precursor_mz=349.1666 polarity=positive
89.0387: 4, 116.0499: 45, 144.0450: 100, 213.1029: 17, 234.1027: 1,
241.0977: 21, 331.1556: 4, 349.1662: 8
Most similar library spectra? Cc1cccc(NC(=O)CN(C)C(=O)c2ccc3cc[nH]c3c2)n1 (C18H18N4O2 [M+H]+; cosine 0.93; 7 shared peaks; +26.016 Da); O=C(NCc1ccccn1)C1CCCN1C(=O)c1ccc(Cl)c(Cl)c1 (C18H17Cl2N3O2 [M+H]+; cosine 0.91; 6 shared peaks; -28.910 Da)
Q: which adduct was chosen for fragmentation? [M+H]+
Molecular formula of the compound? C20H20N4O2
Label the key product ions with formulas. 241.0977 C14H13N2O2+, 144.0450 C9H6NO+, 116.0499 C8H6N+
Annotation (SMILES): Cc1cccc(NC(=O)C2CCCN2C(=O)c2cccc3[nH]ccc23)n1
Can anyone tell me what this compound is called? (2S)-1-(1H-indole-4-carbonyl)-N-(6-methylpyridin-2-yl)pyrrolidine-2-carboxamide
Which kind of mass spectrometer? Bruker timsTOF Pro 2
Energy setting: 20/40/60 eV combined
CCS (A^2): 185.7
